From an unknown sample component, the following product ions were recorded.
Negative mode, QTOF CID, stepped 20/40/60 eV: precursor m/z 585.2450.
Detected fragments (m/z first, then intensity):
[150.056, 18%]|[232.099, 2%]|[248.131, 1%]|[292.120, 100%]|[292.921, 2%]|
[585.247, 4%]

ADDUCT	[2M-H]-
FORMULA	C15H19NO5
GROUPS	carboxylic acid, amide, phenol, benzene ring
SMILES	Cc1ccc(C(=O)NC2(CC(=O)O)CCOCC2)cc1O
